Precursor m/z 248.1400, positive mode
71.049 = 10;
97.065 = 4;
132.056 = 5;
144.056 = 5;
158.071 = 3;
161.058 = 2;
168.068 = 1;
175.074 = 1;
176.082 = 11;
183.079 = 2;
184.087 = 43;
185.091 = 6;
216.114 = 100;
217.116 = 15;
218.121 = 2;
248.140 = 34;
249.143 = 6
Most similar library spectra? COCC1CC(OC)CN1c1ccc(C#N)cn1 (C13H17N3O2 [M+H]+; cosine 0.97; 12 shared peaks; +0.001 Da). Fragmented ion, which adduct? [M+H]+. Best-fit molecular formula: C13H17N3O2. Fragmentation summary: 216.114 C12H14N3O+, 184.087 C11H10N3+, 176.082 C9H10N3O+, 144.056 C8H6N3+, 71.049 C4H7O+. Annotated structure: C(#N)c1cccnc1N1CC(OC)CC1COC. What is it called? 2-[(2S,4R)-4-methoxy-2-(methoxymethyl)pyrrolidin-1-yl]pyridine-3-carbonitrile. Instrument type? Bruker timsTOF Pro 2. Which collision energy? 20 eV. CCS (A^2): 154.0.
